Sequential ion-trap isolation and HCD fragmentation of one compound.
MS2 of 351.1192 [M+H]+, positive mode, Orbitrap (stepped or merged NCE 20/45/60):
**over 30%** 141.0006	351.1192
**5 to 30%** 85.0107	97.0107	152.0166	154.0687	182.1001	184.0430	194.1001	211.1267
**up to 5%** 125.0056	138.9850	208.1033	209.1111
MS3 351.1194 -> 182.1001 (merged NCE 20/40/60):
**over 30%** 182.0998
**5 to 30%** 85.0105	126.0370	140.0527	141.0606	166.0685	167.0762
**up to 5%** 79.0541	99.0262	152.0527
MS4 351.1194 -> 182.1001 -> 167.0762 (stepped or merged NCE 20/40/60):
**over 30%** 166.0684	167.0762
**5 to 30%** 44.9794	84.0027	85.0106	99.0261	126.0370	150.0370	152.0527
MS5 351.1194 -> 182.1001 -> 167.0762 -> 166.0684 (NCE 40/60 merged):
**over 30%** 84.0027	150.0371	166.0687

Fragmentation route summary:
C17H23N2O2S2+ -(C7H7NO2S)-> C10H16NS+ -(CH3)-> C9H13NS+ -(H)-> C9H12NS+
Question: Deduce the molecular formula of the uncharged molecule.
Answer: C17H22N2O2S2
Question: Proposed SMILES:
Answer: CC(C)c1csc(C2CCCN(Cc3ccsc3C(=O)O)C2)n1
Question: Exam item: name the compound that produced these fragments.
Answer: 3-({3-[4-(propan-2-yl)-1,3-thiazol-2-yl]piperidin-1-yl}methyl)thiophene-2-carboxylic acid
